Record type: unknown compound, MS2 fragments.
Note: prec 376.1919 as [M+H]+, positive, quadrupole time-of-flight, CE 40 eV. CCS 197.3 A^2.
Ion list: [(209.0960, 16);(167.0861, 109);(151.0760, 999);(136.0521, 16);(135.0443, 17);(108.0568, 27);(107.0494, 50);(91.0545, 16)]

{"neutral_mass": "375.1834", "precursor_ion": "C24H26NO3+", "fragments": "167.0861 C13H11+; 151.0760 C9H11O2+; 107.0494 C7H7O+", "diagnostic_ions": "107.0494 = hydroxybenzyl", "formula": "C24H25NO3", "rdbe": "13", "groups": "amide, methoxy, benzene ring", "smiles": "O(C)c1ccc(CNC(=O)CC(c2ccccc2)c2ccccc2)cc1OC"}
